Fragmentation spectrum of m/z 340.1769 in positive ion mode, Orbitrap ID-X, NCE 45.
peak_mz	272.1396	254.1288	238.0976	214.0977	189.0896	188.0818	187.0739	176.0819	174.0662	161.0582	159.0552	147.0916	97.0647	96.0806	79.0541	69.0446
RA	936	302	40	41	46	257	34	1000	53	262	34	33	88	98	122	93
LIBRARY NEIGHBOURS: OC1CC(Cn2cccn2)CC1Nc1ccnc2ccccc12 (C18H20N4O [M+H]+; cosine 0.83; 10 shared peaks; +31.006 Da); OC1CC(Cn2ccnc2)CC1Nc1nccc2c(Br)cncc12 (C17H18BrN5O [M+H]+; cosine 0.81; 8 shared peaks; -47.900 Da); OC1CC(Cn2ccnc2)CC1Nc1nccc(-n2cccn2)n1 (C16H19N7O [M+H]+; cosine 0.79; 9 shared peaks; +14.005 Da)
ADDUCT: [M+H]+
NEUTRAL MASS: 339.1695
CANDIDATE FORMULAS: C18H21N5O2 (+0.3 ppm), C10H22F5N5O2 (+0.8 ppm), C13H22ClN9 (+2.8 ppm); 17 CHNOPSFCl formulas within 5 ppm
FORMULA: C18H21N5O2
FRAGMENTS: 272.1396 C15H18N3O2+; 254.1288 C15H16N3O+; 176.0819 C9H10N3O+
SMILES: c1cncn1CC1CC(O)C(Nc2ncnc3c(OC)cccc23)C1
